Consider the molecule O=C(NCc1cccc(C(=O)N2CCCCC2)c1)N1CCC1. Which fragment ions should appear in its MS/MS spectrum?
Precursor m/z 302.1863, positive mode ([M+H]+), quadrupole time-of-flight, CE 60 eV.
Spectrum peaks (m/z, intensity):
65.0387 = 10%
84.0447 = 4%
89.0386 = 67%
91.0544 = 100%
116.0499 = 3%
119.0498 = 29%
132.0444 = 14%
160.0397 = 28%
